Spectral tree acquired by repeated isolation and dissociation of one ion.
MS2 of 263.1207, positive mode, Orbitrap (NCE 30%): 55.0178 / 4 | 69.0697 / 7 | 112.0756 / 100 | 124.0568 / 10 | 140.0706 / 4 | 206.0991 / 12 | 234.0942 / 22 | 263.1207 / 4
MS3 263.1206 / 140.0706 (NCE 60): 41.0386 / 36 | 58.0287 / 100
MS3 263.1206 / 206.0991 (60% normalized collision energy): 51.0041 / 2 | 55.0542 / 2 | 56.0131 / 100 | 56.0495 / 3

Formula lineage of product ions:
C11H17F2N2O3+, minus C4H7F2NO gives C7H10NO2+
C11H17F2N2O3+, minus C2H3NO gives C9H14F2NO2+
adduct	[M+H]+
formula	C11H16F2N2O3
smiles	CC1(C(=O)N2CC(OC(F)F)C2)CCC(=O)NC1
